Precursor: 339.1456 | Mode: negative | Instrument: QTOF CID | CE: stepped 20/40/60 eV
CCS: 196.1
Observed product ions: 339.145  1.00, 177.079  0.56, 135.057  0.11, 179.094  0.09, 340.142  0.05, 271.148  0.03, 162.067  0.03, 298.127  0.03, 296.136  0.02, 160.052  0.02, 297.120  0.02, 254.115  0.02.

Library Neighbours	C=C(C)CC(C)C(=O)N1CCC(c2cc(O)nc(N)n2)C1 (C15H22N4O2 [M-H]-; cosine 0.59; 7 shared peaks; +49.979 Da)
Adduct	[M-H]-
Candidate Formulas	C18H28O2S2 (-0.6 ppm), C18H20N4O3 (-2.0 ppm), C14H16N10O (+5.9 ppm), C16H27F3S2 (+6.6 ppm), C15H23F3O5 (+9.2 ppm); 52 CHNOPSFCl formulas within 10 ppm
Formula	C18H20N4O3
Fragments	179.094 C8H11N4O-; 177.079 C8H9N4O-; 135.057 C7H7N2O-
Smiles	n1c(O)cc(C2CCN(C(=O)c3ccccc3OCC=C)C2)nc1N
